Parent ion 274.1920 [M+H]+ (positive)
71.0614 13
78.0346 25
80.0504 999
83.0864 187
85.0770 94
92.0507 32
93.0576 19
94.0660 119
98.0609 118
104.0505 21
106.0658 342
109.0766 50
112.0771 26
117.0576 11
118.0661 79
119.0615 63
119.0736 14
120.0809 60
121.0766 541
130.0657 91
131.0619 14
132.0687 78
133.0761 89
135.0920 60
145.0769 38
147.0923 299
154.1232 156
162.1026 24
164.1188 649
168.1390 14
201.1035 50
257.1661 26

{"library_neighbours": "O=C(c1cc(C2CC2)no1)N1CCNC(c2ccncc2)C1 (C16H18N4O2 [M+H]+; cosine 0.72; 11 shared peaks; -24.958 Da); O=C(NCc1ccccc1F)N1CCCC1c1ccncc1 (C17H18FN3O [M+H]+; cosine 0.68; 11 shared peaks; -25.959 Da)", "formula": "C16H23N3O", "smiles": "CC1(C)CC(C(=O)N2CCNC(c3cccnc3)C2)C1", "name": "1-(3,3-dimethylcyclobutanecarbonyl)-3-(pyridin-3-yl)piperazine", "instrument": "Bruker timsTOF Pro 2", "collision_energy": "40 eV", "ccs": "170.2"}
